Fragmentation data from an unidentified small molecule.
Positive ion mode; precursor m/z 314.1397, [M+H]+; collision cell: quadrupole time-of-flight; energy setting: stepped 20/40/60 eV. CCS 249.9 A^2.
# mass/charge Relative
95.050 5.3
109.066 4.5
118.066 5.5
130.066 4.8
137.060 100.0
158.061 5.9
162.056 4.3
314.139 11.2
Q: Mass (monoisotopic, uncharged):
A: 313.1314
Q: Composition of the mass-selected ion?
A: C18H20NO4+
Q: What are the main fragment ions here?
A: 158.061 C10H8NO+, 137.060 C8H9O2+, 130.066 C9H8N+, 118.066 C8H8N+, 95.050 C6H7O+
Q: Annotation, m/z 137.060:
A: C8H9O2+
Q: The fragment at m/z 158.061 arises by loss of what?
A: C8H12O3
Q: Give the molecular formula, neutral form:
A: C18H19NO4
Q: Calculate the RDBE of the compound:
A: 10
Q: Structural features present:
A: carboxylic acid; amide; benzene ring; furan
Q: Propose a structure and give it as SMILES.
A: Cc1oc(C)c(C(=O)N2CC(CC(=O)O)c3ccccc32)c1C
